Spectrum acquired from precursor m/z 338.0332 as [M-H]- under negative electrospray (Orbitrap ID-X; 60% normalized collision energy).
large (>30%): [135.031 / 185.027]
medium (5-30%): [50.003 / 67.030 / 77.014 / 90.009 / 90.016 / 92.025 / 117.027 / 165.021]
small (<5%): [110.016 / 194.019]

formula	C13H8F3N5OS
smiles	O=C(Nc1nc(-c2ccc(F)cc2)ns1)c1ccn(C(F)F)n1
